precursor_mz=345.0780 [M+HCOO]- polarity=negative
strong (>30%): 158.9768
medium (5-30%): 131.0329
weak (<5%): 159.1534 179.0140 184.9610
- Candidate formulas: C14H18Cl2N2O (+0.6 ppm), C12H17ClN4OS (-4.5 ppm), C11H22FO2PS2 (+5.0 ppm); 55 CHNOPSFCl formulas within 10 ppm
- Proposed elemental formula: C14H18Cl2N2O
- Compound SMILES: CC1(NC(=O)Cc2cc(Cl)cc(Cl)c2)CCNCC1
- Which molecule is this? 2-(3,5-dichlorophenyl)-N-(4-methylpiperidin-4-yl)acetamide
- Instrument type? Bruker timsTOF Pro 2
- Energy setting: 40 eV
- CCS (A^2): 179.1
